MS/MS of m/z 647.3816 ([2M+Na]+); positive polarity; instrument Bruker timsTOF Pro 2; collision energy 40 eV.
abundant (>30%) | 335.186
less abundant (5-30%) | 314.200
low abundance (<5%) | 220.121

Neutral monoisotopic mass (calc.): 312.1962. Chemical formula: C15H25FN4O2. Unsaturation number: 5.
